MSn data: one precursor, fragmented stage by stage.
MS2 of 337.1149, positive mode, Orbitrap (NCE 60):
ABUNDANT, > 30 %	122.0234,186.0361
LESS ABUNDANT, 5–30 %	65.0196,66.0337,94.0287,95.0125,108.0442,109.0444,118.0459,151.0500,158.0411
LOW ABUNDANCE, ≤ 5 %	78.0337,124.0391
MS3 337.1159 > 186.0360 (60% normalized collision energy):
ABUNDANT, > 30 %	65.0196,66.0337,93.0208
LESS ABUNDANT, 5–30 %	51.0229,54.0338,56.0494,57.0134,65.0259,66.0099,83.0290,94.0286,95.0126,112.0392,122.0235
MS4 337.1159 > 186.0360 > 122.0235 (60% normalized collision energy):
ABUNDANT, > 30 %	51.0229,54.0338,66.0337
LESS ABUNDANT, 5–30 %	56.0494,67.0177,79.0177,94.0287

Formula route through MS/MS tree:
C17H16F3N2O2+ -(C9H10FN)-> C8H6F2NO2+ -(C2H2F2)-> C6H4NO2+
By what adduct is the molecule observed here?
[M+H]+
Empirical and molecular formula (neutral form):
C17H15F3N2O2
Any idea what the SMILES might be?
O=C(c1ccc(OCC(F)F)nc1)N1CCC1c1cccc(F)c1
